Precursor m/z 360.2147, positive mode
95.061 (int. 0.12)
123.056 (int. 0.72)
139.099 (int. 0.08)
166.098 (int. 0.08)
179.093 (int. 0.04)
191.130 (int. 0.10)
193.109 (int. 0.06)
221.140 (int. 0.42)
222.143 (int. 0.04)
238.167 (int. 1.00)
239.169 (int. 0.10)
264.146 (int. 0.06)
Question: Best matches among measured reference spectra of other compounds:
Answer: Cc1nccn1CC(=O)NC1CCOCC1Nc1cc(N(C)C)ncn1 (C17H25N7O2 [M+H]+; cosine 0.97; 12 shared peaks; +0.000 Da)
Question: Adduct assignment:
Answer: [M+H]+
Question: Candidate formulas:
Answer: C17H25N7O2 (+1.3 ppm), C12H28F3N7S (-1.3 ppm), C14H26FN7O3 (-1.9 ppm), C14H29ClF3N5 (+3.0 ppm), C12H25F4N7O (+4.9 ppm); 36 CHNOPSFCl formulas within 10 ppm
Question: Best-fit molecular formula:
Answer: C17H25N7O2
Question: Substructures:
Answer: amide; imidazole; pyrimidine
Question: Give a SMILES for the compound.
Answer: Cc1cncn1CC(=O)NC1CCOCC1Nc1cc(N(C)C)ncn1
Question: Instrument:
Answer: Bruker timsTOF Pro 2
Question: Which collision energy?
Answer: 40 eV
Question: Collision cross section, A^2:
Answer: 188.2
